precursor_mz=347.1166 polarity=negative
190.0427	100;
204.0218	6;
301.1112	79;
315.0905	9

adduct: [M+HCOO]-
neutral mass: 302.1186
formula: C17H19ClN2O
rdbe: 9
smiles: Cc1[nH]c(-c2ccc(Cl)cc2)cc1C(=O)NC1CCCC1
instrument: Orbitrap ID-X, MSn scans merged into one pseudo-MS2
collision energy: merged NCE 20/30/40/60
